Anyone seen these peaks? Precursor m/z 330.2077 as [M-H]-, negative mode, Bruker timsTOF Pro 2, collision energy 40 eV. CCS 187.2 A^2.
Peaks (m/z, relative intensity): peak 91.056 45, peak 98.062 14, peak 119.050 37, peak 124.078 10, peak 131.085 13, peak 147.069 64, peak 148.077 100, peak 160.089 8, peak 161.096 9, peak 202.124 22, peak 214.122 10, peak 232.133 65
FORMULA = C20H29NO3
SMILES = C1CCCC(O)(CC(=O)NC(CC2CCOC2)c2ccccc2)C1
